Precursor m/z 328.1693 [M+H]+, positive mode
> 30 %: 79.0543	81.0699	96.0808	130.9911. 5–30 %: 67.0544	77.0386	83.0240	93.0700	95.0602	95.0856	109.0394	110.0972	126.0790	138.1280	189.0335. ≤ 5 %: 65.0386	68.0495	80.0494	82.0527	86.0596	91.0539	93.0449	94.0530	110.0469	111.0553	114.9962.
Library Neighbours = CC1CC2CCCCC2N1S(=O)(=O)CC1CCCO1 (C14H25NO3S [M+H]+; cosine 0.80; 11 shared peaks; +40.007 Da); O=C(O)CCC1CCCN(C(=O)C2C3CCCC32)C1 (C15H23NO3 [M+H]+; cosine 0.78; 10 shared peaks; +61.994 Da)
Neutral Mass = 327.1617
Formula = C15H25N3O3S
Fragments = 96.0808 C6H10N+, 81.0699 C6H9+, 79.0543 C6H7+
Smiles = COCCn1cc(S(=O)(=O)N2CCCC3CCCCC32)cn1
Instrument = Bruker timsTOF Pro 2
Collision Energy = 60 eV
Ccs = 172.3
